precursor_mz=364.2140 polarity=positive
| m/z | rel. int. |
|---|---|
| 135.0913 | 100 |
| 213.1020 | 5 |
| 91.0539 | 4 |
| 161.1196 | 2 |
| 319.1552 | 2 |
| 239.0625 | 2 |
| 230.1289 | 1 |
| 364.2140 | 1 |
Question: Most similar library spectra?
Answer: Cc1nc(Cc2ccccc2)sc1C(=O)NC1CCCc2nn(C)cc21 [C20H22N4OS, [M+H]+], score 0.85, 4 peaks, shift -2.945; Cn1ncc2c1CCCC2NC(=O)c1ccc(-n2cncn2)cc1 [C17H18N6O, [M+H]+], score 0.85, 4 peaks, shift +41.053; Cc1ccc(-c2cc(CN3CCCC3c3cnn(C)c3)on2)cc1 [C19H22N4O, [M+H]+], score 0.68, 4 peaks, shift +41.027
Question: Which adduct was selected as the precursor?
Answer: [M+H]+
Question: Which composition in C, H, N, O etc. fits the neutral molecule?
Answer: C21H25N5O
Question: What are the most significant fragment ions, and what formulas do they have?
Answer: 213.1020 C13H13N2O+; 135.0913 C8H11N2+; 91.0539 C7H7+
Question: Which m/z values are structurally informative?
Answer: 91.0539 = benzyl/tropylium
Question: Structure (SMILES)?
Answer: CCc1c(C(=O)NC2CCCc3nn(C)cc32)cnn1Cc1ccccc1
Question: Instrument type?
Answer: Orbitrap ID-X
Question: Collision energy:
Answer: 30% (normalized)
